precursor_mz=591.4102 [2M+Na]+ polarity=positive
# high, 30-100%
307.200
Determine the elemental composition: C15H28N2O3. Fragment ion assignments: 307.200 C15H28N2NaO3+. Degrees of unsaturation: 3. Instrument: Bruker timsTOF Pro 2. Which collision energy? 20 eV. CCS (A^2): 242.0.
